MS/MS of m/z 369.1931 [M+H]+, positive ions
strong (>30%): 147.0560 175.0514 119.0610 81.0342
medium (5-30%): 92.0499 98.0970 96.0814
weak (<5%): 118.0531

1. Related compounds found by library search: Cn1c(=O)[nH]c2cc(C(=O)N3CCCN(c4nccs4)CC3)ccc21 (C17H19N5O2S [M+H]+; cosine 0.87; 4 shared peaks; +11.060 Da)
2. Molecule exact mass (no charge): 368.1848
3. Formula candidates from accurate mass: C19H32Cl2F2 (+2.5 ppm), C20H24N4O3 (+2.7 ppm), C15H30FN2O5P (-4.9 ppm), C15H25ClN8O (+5.0 ppm), C17H28N4O3S (-6.5 ppm); 58 CHNOPSFCl formulas within 10 ppm
4. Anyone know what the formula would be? C20H24N4O3
5. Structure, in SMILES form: CN1CCC(N(Cc2ccco2)C(=O)c2ccc3[nH]c(=O)n(C)c3c2)CC1
6. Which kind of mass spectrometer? Bruker timsTOF Pro 2
7. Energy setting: 60 eV
8. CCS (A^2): 191.7
